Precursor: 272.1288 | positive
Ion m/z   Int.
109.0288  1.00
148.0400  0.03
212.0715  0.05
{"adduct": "[M+H]+", "neutral_mass": "271.1208", "candidate_formulas": "C16H17NO3 (+2.5 ppm), C14H19F2NS (+3.3 ppm), C13H21NO3S (-9.9 ppm); 21 CHNOPSFCl formulas within 10 ppm", "formula": "C16H17NO3", "groups": "amide, benzene ring, furan", "smiles": "Cc1ccc(C(=O)Nc2cccc3c2OC(C)(C)C3)o1", "name": "N-(2,2-dimethyl-2,3-dihydro-1-benzofuran-7-yl)-5-methylfuran-2-carboxamide", "instrument": "Bruker timsTOF Pro 2", "collision_energy": "40 eV", "ccs": "162.5"}
